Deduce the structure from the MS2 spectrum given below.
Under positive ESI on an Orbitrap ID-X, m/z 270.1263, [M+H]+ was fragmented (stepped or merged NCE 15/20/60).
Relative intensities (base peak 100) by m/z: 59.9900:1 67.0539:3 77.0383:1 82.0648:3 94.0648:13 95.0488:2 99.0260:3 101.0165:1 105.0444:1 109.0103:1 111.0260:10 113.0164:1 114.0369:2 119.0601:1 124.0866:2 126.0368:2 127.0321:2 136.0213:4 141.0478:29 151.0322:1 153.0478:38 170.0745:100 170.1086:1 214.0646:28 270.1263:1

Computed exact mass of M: 269.1198
Deduce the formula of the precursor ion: C12H20N3O2S+
Annotated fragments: 170.0745 C7H12N3S+, 153.0478 C7H9N2S+, 141.0478 C6H9N2S+
Interpret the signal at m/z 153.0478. C7H9N2S+
Name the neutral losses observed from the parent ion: C5H8O2 (C5H8O2 (Boc group as isobutene + CO2)) to 170.0745
Predicted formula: C12H19N3O2S
Total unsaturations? 5
Substructure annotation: aniline nitrogen, carbamate, pyrrolidine, thiazole
Write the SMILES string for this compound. s1cc(C2CCCN2C(=O)OC(C)(C)C)nc1N
